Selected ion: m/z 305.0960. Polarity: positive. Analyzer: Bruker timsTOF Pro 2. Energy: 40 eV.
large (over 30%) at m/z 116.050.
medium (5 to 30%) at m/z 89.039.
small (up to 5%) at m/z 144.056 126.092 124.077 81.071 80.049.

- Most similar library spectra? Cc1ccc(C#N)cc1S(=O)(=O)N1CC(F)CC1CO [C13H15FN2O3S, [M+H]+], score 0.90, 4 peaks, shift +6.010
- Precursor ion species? [M+H-H2O]+
- Elemental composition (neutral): C15H18N2O4S
- Key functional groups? carboxylic acid; nitrile; sulfonamide; benzene ring; pyrrolidine
- What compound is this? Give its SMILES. Cc1ccc(C#N)cc1S(=O)(=O)N1CCCC1CCC(=O)O
